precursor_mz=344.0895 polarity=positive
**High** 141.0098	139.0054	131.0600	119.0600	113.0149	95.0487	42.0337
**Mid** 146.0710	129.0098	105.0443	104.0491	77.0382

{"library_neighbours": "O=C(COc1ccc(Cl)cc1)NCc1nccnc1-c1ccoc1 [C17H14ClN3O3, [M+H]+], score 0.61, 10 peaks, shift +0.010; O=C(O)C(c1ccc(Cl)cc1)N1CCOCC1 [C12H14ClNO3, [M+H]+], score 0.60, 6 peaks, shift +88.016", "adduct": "[M+H]+", "formula": "C16H14ClN5O2", "rdbe": "12", "groups": "amide; benzene ring; aryl chloride", "smiles": "O=C(COc1ccc(Cl)cc1)NCc1nnnn1-c1ccccc1", "instrument": "Orbitrap ID-X", "collision_energy": "NCE 60%"}
